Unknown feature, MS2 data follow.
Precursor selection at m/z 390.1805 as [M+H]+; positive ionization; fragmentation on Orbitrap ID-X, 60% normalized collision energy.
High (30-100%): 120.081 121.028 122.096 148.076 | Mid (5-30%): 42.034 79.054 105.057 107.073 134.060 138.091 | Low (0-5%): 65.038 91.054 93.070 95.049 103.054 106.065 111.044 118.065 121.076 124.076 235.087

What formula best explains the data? C23H23N3O3. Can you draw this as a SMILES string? C(=O)(Nc1cc(NC(=O)c2cccc(N(C)C)c2)ccc1C)c1ccc(O)cc1.
